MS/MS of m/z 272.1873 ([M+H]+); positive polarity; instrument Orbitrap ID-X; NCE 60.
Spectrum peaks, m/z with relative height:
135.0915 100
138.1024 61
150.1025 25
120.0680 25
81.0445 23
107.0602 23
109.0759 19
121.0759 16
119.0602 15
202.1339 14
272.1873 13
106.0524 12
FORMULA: C15H21N5
SMILES: CCc1cc(N2CCC(c3ncc[nH]3)CC2)nc(C)n1
